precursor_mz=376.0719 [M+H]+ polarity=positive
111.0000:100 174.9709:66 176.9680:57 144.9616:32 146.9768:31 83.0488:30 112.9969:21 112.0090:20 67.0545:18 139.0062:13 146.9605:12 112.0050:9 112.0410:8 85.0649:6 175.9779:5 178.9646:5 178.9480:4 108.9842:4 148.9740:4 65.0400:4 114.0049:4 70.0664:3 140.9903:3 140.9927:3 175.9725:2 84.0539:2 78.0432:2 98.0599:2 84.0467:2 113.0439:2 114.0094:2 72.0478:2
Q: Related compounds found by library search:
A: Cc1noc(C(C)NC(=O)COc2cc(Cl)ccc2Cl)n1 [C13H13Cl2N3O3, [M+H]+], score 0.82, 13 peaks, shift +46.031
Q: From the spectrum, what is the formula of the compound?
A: C16H19Cl2NO5
Q: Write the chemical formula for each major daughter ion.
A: 174.9709 C7H5Cl2O+; 146.9768 C6H5Cl2+; 144.9616 C6H3Cl2+; 112.0410 C5H6NO2+; 112.0090 C6H5Cl+; 111.0000 C6H4Cl+; 83.0488 C5H7O+; 67.0545 C5H7+
Q: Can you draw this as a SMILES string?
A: O=C(O)CCN(C(=O)COc1cc(Cl)ccc1Cl)C1CCOCC1
Q: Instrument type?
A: Bruker timsTOF Pro 2
Q: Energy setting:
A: 60 eV
Q: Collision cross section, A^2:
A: 184.8
